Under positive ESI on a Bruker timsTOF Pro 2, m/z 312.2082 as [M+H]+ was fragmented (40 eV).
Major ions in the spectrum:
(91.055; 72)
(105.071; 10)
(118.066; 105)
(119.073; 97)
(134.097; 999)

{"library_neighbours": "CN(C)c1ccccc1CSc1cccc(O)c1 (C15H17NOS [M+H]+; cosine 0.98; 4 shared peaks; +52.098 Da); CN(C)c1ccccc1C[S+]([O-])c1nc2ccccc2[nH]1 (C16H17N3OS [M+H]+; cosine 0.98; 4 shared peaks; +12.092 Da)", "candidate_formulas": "C19H25N3O (+3.7 ppm), C9H23F2N9O (+5.0 ppm), C15H31ClFNO2 (-5.8 ppm), C16H29N3OS (-7.1 ppm); 14 CHNOPSFCl formulas within 10 ppm", "formula": "C19H25N3O", "fragments": "134.097 C9H12N+; 119.073 C8H9N+; 118.066 C8H8N+", "diagnostic_ions": "91.055 = benzyl/tropylium", "rdbe": "9", "smiles": "C(=O)(NC)c1ccc(CN(C)Cc2ccccc2N(C)C)cc1"}
